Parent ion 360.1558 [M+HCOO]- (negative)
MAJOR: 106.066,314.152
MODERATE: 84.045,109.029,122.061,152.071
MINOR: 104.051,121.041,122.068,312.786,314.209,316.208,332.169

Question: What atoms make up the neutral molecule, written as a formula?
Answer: C17H21N3O3
Question: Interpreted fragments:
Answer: 314.152 C17H20N3O3-, 152.071 C8H10NO2-, 122.061 C7H8NO-, 109.029 C6H5O2-, 106.066 C7H8N-, 84.045 C4H6NO-
Question: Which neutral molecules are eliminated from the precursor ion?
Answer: CH2O2 (formic acid from the adduct) to 314.152
Question: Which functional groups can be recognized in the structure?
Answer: urea, pyridine, morpholine, furan
Question: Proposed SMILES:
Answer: Cc1cnccc1CCNC(=O)N1CCOC(c2ccco2)C1
Question: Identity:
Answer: 2-(furan-2-yl)-N-[2-(3-methylpyridin-4-yl)ethyl]morpholine-4-carboxamide
Question: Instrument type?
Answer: Bruker timsTOF Pro 2
Question: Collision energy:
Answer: stepped 20/40/60 eV
Question: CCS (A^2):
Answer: 189.6
